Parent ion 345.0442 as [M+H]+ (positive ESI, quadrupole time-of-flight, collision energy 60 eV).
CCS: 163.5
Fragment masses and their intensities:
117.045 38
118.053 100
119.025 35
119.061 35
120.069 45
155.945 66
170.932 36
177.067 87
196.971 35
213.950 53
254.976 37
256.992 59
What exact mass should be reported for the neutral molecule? 344.0372. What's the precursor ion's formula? C13H18BrN2O4+. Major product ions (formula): 256.992 C9H10BrN2O2+, 213.950 C7H5BrNO2+, 177.067 C9H9N2O2+, 155.945 C5H3BrN+, 118.053 C7H6N2+. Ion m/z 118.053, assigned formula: C7H6N2+. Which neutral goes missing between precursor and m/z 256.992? C4H8O2. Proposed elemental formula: C13H17BrN2O4. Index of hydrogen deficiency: 6. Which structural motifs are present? ester, methoxy, pyridine, morpholine, aryl bromide. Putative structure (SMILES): COCC1CN(c2nccc(C(=O)OC)c2Br)CCO1. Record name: methyl 3-bromo-2-[2-(methoxymethyl)morpholin-4-yl]pyridine-4-carboxylate.
